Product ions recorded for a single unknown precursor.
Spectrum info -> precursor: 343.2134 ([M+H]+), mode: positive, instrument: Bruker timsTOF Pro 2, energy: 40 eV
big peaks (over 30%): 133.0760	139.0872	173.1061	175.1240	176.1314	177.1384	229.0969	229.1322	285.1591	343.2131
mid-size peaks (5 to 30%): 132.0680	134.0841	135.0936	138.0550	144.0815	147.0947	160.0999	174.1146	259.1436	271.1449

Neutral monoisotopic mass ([M+H]+): 343.2134 - 1.0073 = 342.2061 Da
Note: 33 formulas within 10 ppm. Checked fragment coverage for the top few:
C12H26N10S -0.4 ppm, 88%
C19H26N4O2 +1.6 ppm, 98%
C14H27ClN8 +4.1 ppm, 86%
C12H23FN10O +6.1 ppm, 100%
C15H22N10 +9.4 ppm, 96%
Explained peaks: C19H26N4O2 ties C12H23FN10O. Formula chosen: C19H26N4O2 (+1.6 ppm, RDBE 9).
Subformula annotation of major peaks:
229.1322 C14H17N2O+, loss of C5H10N2O
177.1384 C11H17N2+, loss of C8H10N2O2
176.1314 C11H16N2+, loss of C8H11N2O2
139.0872 C7H11N2O+, loss of C12H16N2O
133.0760 C8H9N2+, loss of C11H18N2O2
Match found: C19H26N4O2 / CC1CN(C)c2ccccc2N(C(=O)C2CC(=O)N(C3CNC3)C2)C1
